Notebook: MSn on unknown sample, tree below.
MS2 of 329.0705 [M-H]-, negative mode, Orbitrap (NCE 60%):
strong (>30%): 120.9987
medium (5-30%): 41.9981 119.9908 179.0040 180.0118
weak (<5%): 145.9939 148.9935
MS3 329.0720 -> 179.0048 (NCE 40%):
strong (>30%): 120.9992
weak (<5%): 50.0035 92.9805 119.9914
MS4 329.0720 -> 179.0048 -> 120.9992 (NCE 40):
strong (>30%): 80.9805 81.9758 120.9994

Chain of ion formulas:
C15H13N4O3S- -(C7H8N3O)-> C8H5NO2S- -(C2H2O2)-> C6H3NS-
1. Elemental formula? C15H14N4O3S
2. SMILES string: COC(=O)c1cc2[nH]c(C(=O)N3Cc4cnn(C)c4C3)cc2s1
